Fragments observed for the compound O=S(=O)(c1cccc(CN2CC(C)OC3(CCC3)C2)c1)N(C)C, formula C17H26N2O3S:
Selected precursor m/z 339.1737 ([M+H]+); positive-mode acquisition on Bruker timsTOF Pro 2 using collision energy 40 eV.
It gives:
m/z: 82.067,84.082,91.055,96.082,112.076,122.097,124.112,127.022,140.107,149.084,150.092,155.017,157.134,198.059,209.056,311.144,339.175
I: 2,2,100,6,2,2,3,3,3,3,8,69,4,26,4,17,5
annotation: C5H8N+,C5H10N+,C7H7+,C6H10N+,C6H10NO+,C8H12N+,C8H14N+,C6H7OS+,C8H14NO+,-,-,C7H7O2S+,-,C9H12NO2S+,-,C15H23N2O3S+,C17H27N2O3S+
Ion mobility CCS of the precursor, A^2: 184.2
